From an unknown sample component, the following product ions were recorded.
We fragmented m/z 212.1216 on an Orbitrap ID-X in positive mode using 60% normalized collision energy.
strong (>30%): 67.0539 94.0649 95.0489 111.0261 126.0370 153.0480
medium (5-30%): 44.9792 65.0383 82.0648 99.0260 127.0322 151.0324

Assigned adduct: [M+H]+. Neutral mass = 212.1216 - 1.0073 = 211.1143 Da.
Of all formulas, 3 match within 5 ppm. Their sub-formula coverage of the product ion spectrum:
C10H17N3S 0.0 ppm, 91%
C9H19ClFNO +1.9 ppm, 15%
C8H19FNO2P +2.7 ppm, 3%
Peak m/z 126.0370 is consistent with C6H8NS+, a subformula of C10H17N3S but not of C9H19ClFNO.
C10H17N3S is favoured by the fragmentation data (0.0 ppm; RDBE 4).
Here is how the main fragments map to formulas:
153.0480 C7H9N2S+, loss of C3H9N
151.0324 C7H7N2S+, loss of C3H11N
126.0370 C6H8NS+, loss of C4H10N2
82.0648 C5H8N+, loss of C5H10N2S
67.0539 C5H7+, loss of C5H11N3S
Verdict: CCCNC1CCc2nc(N)sc2C1 (formula C10H17N3S).
Alternative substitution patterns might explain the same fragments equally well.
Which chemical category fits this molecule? Amines
